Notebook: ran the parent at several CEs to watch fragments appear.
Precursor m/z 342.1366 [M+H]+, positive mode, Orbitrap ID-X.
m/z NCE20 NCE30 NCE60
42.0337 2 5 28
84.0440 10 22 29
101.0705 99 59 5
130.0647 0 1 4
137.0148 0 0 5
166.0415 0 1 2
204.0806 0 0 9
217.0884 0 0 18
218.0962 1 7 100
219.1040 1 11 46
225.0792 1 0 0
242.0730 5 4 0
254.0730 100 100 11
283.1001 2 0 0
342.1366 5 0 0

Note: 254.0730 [C16H13ClN+] is the top peak at low CE, replaced by 218.0962 [C16H12N+] once the energy is high.
1. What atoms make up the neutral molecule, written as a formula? C19H20ClN3O
2. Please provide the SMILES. NC(=O)CCNCC(c1ccccc1Cl)c1c[nH]c2ccccc12
